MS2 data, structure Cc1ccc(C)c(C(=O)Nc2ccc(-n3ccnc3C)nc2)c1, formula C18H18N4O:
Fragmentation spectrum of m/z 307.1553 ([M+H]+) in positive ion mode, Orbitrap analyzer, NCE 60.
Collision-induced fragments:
79.054	83
80.049	89	C5H6N+
105.070	676	C8H9+
107.060	132
122.060	103
123.080	238
133.065	999	C9H9O+
134.071	105
135.055	298
146.071	142	C8H8N3+
147.079	404
160.051	199
174.090	451
175.098	106	C9H11N4+
176.082	144
201.077	146	C10H9N4O+
